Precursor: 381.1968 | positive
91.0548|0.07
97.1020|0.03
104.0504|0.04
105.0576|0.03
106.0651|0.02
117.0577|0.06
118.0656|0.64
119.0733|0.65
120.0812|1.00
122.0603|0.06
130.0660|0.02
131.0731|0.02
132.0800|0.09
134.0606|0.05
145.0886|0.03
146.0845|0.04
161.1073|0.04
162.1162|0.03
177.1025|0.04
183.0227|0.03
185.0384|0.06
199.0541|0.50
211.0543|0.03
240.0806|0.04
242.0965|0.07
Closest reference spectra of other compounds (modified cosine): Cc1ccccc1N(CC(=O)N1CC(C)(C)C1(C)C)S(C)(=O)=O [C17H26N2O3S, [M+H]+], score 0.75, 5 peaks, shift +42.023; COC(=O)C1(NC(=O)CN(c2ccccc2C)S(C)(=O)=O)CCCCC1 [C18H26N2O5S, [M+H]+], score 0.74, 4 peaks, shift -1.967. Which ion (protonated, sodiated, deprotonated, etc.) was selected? [M+H]+. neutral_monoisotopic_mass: 380.1882. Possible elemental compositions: C13H23F3N8O2 (-0.2 ppm), C26H24N2O (+1.7 ppm), C18H28N4O3S (+3.5 ppm), C15H32N4O3S2 (-5.4 ppm), C11H22F6N8 (+6.2 ppm); 62 CHNOPSFCl formulas within 10 ppm. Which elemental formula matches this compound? C18H28N4O3S. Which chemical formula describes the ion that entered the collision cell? C18H29N4O3S+. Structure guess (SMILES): CC1(C)CCCC1NC(=O)N1CCN(c2ccc(S(N)(=O)=O)cc2)CC1. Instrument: Bruker timsTOF Pro 2. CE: 60 eV. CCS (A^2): 201.4.
